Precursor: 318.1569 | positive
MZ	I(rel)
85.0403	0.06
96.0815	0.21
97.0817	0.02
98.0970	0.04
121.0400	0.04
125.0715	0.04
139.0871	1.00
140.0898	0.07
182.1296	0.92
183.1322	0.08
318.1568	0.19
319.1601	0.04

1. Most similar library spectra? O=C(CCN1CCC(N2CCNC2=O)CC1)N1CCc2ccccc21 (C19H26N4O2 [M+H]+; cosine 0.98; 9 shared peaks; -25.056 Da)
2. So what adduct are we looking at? [M+H]+
3. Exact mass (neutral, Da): 317.1488
4. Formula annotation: C15H19N5O3
5. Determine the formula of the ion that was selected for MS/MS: C15H20N5O3+
6. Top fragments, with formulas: 182.1296 C9H16N3O+; 139.0871 C7H11N2O+; 96.0815 C6H10N+
7. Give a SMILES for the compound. C1(=O)NCCN1C1CCN(Cc2nc(-c3ccoc3)no2)CC1
8. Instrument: Bruker timsTOF Pro 2
9. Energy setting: stepped 20/40/60 eV
10. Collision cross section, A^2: 176.0
